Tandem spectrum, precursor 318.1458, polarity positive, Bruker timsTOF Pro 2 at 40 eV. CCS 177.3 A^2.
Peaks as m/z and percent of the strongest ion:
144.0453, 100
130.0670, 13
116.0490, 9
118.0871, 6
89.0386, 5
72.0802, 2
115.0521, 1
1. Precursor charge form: [M+H]+
2. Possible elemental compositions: C17H15N7 (-1.2 ppm), C15H24ClNO4 (-2.7 ppm), C16H19N3O4 (+3.1 ppm), C8H24ClN7O2S (-4.9 ppm), C11H25F2N3OS2 (-6.9 ppm); 42 CHNOPSFCl formulas within 10 ppm
3. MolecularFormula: C16H19N3O4
4. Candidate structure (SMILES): CC(C)N(CC(=O)O)C(=O)CNC(=O)c1cc2ccccc2[nH]1
